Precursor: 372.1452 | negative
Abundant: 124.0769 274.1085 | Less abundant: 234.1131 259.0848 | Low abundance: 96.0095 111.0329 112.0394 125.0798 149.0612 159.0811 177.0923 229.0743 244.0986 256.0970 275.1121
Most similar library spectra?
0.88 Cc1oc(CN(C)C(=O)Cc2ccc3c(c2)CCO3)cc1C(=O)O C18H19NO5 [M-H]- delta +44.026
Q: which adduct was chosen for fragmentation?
[M-H]-
Which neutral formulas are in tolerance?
C20H23NO6 (-0.2 ppm), C13H28NO9P (+6.2 ppm), C13H23F4N5OS (-9.3 ppm), C21H21F2NO3 (+9.5 ppm); 77 CHNOPSFCl formulas within 10 ppm
What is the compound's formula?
C20H23NO6
Top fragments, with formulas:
274.1085 C15H16NO4-, 234.1131 C13H16NO3-, 124.0769 C7H10NO-
Candidate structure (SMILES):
Cc1oc(CN(C)C(=O)CCc2ccc3c(c2)OCCCO3)cc1C(=O)O
Instrument:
Bruker timsTOF Pro 2
CE:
40 eV
Collision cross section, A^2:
195.8
